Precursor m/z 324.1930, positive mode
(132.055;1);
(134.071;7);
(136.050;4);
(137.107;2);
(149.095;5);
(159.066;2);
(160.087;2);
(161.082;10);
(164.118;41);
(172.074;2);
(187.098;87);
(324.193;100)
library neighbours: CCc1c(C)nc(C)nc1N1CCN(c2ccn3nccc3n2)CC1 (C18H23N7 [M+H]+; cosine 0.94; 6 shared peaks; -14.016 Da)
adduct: [M+H]+
formula: C17H21N7
fragments: 187.098 C10H11N4+; 164.118 C9H14N3+; 161.082 C8H9N4+; 149.095 C8H11N3+; 134.071 C7H8N3+
groups: piperazine, pyrazole, pyrimidine
smiles: CCc1c(C)ncnc1N1CCN(c2nccn3nccc23)CC1
instrument: Orbitrap ID-X
collision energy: NCE 15/20/45/60 merged
